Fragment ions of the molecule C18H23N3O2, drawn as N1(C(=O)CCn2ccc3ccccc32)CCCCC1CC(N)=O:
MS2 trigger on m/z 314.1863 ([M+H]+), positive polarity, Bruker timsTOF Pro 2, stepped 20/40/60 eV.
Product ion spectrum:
strong (>30%): 84.081 130.066 255.150 297.160
medium (5-30%): 103.055
weak (<5%): 77.039 138.092 172.076
CCS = 165.8
